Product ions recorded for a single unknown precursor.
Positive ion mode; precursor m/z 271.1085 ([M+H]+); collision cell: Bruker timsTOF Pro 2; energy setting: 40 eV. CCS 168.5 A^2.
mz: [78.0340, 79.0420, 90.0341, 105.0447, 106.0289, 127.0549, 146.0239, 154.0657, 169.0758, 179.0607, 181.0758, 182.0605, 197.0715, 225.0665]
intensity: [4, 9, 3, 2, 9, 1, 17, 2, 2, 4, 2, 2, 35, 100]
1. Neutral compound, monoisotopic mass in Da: 270.1004
2. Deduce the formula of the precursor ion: C15H15N2O3+
3. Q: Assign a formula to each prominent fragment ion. 225.0665 C13H9N2O2+; 197.0715 C12H9N2O+; 179.0607 C12H7N2+; 146.0239 C8H4NO2+; 106.0289 C6H4NO+; 90.0341 C6H4N+; 79.0420 C5H5N+; 78.0340 C5H4N+
4. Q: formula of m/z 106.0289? C6H4NO+
5. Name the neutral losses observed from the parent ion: C2H6O (ethanol) to 225.0665
6. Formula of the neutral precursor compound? C15H14N2O3
7. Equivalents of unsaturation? 10
8. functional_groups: ester; amide; benzene ring; pyridine
9. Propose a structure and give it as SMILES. CCOC(=O)c1ccccc1NC(=O)c1ccncc1
10. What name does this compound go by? ethyl 2-(pyridine-4-amido)benzoate
